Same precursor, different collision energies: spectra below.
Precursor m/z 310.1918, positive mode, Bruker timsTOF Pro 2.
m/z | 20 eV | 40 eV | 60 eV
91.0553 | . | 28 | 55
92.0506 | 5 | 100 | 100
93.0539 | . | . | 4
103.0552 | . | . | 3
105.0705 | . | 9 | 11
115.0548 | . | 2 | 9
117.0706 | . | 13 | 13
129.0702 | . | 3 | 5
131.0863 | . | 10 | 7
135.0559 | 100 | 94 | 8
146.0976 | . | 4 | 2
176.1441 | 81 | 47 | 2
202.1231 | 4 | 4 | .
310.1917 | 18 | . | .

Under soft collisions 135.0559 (C7H7N2O+) leads; under hard collisions 92.0506 (C6H6N+) leads.
1. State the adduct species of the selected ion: [M+H]+
2. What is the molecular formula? C19H23N3O
3. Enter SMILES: c1ccnc(CNC(=O)N2CCCC(c3ccccc3)CC2)c1
4. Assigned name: 4-phenyl-N-[(pyridin-2-yl)methyl]azepane-1-carboxamide
